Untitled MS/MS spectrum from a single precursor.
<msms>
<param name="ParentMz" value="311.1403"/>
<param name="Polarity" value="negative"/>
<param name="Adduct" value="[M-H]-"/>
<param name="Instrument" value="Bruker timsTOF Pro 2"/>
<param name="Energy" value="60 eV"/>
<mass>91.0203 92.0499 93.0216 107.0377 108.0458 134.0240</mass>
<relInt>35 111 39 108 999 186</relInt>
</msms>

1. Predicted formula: C18H20N2O3
2. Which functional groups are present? amide, benzene ring, pyridine
3. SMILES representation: C=CCCOc1cccc(NC(=O)Cn2ccc(C)cc2=O)c1
